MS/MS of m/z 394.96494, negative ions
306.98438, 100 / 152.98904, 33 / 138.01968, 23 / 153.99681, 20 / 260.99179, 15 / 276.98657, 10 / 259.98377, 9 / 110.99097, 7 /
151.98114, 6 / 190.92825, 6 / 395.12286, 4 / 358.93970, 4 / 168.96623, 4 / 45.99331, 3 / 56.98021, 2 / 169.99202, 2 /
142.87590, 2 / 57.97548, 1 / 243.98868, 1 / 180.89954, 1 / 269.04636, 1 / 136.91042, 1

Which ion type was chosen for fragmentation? [M-H]-. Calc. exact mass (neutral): 395.9722. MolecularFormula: C14H8N2O8S2. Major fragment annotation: 306.98438 C12H7N2O4S2-, 168.96623 C6H3NOS2-, 153.99681 C6H4NO2S-, 152.98904 C6H3NO2S-, 151.98114 C6H2NO2S-, 138.01968 C6H4NO3-, 45.99331 NO2-. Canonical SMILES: O=C(O)c1cc(SSc2ccc([N+](=O)[O-])c(C(=O)O)c2)ccc1[N+](=O)[O-]. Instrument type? Orbitrap ID-X. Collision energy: 20% (normalized).
